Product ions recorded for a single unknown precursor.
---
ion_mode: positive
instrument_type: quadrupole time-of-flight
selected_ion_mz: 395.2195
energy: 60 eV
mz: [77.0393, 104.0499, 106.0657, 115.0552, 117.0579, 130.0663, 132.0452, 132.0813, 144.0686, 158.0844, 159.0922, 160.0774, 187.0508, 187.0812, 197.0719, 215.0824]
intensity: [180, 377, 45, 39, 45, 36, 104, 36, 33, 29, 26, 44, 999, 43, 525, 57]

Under [M+H]+, neutral M equals 395.2195 - 1.0073 = 394.2122 Da.
Of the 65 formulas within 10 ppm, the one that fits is C21H26N6O2 (+1.3 ppm, RDBE 12).
So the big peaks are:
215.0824 C12H11N2O2+, loss of C9H16N4
197.0719 C12H9N2O+, loss of C9H18N4O
187.0508 C10H7N2O2+, loss of C11H20N4
144.0686 C9H8N2+, loss of C12H19N4O2
77.0393 C6H5+, loss of C15H22N6O2; phenyl
Possible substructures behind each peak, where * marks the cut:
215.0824 *C(=O)c1nn(-c2ccccc2)cc1OCC
187.0508 *Oc1cn(-c2ccccc2)nc1C(*)=O
144.0686 *c1cn(-c2ccccc2)nc1*
77.0393 *c1ccccc1
On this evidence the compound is 1-(4-ethoxy-1-phenyl-1H-pyrazole-3-carbonyl)-4-(5-ethyl-1H-1,2,4-triazol-3-yl)piperidine (C21H26N6O2), SMILES CCOc1cn(-c2ccccc2)nc1C(=O)N1CCC(c2n[nH]c(CC)n2)CC1.
